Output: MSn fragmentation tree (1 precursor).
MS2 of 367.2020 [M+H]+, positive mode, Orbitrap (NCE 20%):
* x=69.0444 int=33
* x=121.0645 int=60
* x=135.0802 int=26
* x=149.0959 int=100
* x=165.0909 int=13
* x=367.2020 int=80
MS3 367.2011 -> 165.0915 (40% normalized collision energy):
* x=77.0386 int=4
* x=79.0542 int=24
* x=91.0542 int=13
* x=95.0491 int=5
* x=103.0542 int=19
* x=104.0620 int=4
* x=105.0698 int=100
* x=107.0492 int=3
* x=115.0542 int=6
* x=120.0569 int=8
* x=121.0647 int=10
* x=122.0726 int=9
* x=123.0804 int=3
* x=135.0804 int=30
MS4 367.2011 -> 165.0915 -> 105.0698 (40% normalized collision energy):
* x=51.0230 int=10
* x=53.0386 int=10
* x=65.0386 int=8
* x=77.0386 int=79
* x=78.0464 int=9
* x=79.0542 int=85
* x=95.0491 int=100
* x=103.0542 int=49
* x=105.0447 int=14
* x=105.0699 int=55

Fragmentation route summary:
C22H27N2O3+ -(C12H14N2O)-> C10H13O2+ -(C2H4O2)-> C8H9+
Question: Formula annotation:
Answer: C22H26N2O3
Question: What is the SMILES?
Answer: COc1ccc(CCCOC(Cn2ccnc2)c2ccc(OC)cc2)cc1
